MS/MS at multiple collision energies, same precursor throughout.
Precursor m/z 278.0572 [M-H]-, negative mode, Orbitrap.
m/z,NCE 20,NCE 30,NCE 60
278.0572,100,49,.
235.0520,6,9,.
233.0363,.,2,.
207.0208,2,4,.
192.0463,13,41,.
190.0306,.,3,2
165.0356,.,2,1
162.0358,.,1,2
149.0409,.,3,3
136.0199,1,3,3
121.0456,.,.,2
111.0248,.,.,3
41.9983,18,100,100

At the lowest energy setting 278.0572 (C12H9FN3O4-) is the base peak; at the highest, 41.9983 (CNO-) is.
Question: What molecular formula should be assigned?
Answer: C12H10FN3O4
Question: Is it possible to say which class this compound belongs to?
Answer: Azolidines / Imidazolidines
Question: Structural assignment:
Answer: NC(=O)C1CC2(NC(=O)NC2=O)c2cc(F)ccc2O1
Question: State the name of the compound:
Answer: Fidarestat
